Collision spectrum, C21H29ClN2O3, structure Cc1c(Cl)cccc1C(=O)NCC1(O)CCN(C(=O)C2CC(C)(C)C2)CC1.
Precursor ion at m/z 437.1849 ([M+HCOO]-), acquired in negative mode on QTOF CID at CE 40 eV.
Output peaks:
Mass = 126.092 154.123 168.022 182.038 204.140 236.050 281.106 373.169 391.178
Height = 331 45 260 196 33 114 69 139 999
